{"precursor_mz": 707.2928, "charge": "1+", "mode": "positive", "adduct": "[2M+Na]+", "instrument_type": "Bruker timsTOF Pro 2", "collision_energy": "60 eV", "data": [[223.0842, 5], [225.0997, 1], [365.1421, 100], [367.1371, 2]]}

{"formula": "C18H22N4OS", "groups": "tertiary amine, benzene ring, pyrazole, thiazole", "smiles": "Cc1c(CN(C)CCc2nccs2)c(=O)n(-c2ccccc2)n1C", "name": "1,5-dimethyl-4-({methyl[2-(1,3-thiazol-2-yl)ethyl]amino}methyl)-2-phenyl-2,3-dihydro-1H-pyrazol-3-one"}
